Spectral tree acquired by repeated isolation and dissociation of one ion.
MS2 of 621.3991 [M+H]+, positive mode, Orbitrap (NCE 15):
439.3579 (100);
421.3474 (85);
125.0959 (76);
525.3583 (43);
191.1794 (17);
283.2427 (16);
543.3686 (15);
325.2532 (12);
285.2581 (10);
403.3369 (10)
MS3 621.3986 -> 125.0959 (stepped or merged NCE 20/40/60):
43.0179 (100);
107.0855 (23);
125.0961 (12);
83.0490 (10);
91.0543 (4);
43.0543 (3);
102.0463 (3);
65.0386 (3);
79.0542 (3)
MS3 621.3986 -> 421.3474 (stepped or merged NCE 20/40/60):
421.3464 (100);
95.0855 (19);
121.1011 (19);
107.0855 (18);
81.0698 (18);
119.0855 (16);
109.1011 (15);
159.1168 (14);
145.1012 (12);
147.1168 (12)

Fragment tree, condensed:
C35H57O9+ -(C27H44O8)-> C8H13O+
C35H57O9+ -(C5H12O8)-> C30H45O+
1. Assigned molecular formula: C35H56O9
2. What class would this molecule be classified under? Lipids and lipid-like molecules > Prenol lipids > Triterpenoids
3. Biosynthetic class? Terpenoids > Triterpenoids > Dammarane and Protostane triterpenoids
4. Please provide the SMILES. C(CC(C)(O)C1(O)CCC2(C)C1C(OC(C)=O)CC1C3(C)CCC(OC(=O)CC(=O)O)C(C)(C)C3CCC12C)C(O)C(=C)C
5. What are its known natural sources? Betula pendula
